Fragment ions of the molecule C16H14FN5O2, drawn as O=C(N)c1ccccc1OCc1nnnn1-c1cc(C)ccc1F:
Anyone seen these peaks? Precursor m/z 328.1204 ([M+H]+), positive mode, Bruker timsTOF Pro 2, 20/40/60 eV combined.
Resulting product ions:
peak,m/z (Th),Intensity [%]
1,163.068,100
2,121.029,51
3,283.088,13
4,109.046,13
5,150.056,8
6,311.094,7
7,93.034,7
8,136.057,6
9,116.050,6
10,120.045,6
11,83.030,5
12,135.048,3
13,263.082,3
14,107.050,3
15,89.039,2
CCS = 255.1
